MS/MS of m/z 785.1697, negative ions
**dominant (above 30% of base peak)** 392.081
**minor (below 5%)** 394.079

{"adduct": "[2M-H]-", "formula": "C18H19NO7S", "instrument": "Bruker timsTOF Pro 2", "collision_energy": "20 eV", "ccs": "271.2"}
